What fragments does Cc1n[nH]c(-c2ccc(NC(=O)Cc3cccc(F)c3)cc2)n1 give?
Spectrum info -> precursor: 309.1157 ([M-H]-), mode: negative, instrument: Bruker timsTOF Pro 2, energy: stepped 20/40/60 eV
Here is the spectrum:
# peak_mz,I
89.040,2.4
103.042,2.1
109.047,32.0
117.046,10.2
128.037,3.0
129.046,21.5
156.032,2.6
172.076,52.1
173.083,14.2
199.063,100.0
309.116,97.1
CCS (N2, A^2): 180.0
